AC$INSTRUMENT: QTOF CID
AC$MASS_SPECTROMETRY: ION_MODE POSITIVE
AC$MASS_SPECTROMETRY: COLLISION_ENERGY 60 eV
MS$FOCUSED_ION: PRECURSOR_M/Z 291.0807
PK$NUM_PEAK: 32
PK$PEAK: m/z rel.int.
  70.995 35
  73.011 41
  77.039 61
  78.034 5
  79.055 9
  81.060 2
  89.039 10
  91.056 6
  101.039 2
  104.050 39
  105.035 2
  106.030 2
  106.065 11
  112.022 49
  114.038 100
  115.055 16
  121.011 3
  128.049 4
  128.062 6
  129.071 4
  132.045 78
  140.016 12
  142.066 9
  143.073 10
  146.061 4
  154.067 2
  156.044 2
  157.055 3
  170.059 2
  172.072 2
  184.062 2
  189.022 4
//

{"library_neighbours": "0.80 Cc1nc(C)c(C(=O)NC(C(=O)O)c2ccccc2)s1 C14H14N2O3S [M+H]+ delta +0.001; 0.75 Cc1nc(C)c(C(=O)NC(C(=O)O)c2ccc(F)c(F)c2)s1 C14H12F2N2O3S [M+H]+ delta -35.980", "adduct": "[M+H]+", "neutral_mass": "290.0725", "formula": "C14H14N2O3S", "precursor_ion": "C14H15N2O3S+", "fragments": "132.045 C8H6NO+, 114.038 C5H8NS+, 77.039 C6H5+", "diagnostic_ions": "91.056 = benzyl/tropylium, 77.039 = phenyl", "groups": "carboxylic acid, amide, benzene ring, thiazole", "smiles": "Cc1nc(C)c(C(=O)Nc2cccc(CC(=O)O)c2)s1"}
